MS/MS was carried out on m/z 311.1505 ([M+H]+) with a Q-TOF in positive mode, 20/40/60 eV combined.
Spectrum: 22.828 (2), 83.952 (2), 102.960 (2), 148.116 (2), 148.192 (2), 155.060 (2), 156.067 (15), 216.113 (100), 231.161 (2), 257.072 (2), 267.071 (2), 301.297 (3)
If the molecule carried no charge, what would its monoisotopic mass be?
310.1430
The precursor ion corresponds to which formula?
C17H19N4O2+
Neutral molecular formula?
C17H18N4O2
Key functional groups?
methoxy, nitrile, pyridine, pyrrolidine
Molecule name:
6-[(2S,4R)-4-methoxy-2-[(pyridin-3-yloxy)methyl]pyrrolidin-1-yl]pyridine-3-carbonitrile
Assigned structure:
COC1CC(COc2cccnc2)N(c2ccc(C#N)cn2)C1
